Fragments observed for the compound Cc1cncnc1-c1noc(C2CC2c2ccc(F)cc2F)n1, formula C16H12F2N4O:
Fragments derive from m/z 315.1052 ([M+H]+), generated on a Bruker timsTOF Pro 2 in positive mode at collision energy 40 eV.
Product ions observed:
163.036, 100
153.052, 93
133.045, 75
135.067, 42
127.036, 37
181.046, 30
151.036, 20
191.042, 17
136.051, 13
108.056, 10
